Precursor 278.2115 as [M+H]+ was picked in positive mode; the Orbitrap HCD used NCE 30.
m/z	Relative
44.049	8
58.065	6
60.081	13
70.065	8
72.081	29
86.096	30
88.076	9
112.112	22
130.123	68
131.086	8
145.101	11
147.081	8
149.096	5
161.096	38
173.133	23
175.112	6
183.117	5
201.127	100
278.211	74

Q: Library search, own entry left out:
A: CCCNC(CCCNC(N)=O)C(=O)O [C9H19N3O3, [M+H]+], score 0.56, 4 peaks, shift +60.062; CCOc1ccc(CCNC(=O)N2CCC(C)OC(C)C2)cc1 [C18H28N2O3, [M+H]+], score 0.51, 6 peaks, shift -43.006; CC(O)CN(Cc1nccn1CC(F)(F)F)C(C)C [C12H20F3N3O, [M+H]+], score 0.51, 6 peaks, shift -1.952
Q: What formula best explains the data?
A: C17H27NO2
Q: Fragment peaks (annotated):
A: 201.127 C14H17O+; 173.133 C13H17+; 161.096 C11H13O+; 130.123 C7H16NO+; 112.112 C7H14N+; 86.096 C5H12N+; 72.081 C4H10N+; 60.081 C3H10N+
Q: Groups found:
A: alcohol, secondary amine, benzene ring
Q: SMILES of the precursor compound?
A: Cc1ccc(OCC(O)C(C)NC(C)C)c2c1CCC2
Q: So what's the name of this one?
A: Zenidolol
